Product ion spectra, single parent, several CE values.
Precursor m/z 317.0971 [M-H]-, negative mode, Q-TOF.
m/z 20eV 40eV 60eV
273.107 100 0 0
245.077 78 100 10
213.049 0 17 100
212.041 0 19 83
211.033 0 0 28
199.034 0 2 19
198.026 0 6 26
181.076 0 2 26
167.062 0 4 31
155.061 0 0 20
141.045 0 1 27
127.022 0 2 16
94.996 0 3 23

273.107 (C15H17N2OS-) dominates at low energy and 213.049 (C12H9N2S-) at high energy.
Main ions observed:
273.107 C15H17N2OS-, 245.077 C13H13N2OS-, 213.049 C12H9N2S-, 212.041 C12H8N2S-, 211.033 C12H7N2S-, 199.034 C11H7N2S-, 198.026 C11H6N2S-, 155.061 C10H7N2-
What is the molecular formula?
C16H18N2O3S
What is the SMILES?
COCc1csc(C=Cc2ncc(C(=O)O)c(C(C)C)n2)c1
